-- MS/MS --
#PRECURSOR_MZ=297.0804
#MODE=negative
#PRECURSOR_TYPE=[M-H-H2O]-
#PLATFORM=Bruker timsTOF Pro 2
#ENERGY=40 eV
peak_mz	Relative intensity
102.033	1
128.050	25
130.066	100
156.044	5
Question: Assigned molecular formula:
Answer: C17H17ClN2O2
Question: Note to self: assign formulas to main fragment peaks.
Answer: 156.044 C10H6NO-, 130.066 C9H8N-, 128.050 C9H6N-
Question: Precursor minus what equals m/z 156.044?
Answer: C7H8ClN
Question: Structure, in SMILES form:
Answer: N(C(=O)NCc1cccc(Cl)c1)C1c2ccccc2CC1O
Question: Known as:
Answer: 1-[(3-chlorophenyl)methyl]-3-[(1S,2R)-2-hydroxy-2,3-dihydro-1H-inden-1-yl]urea
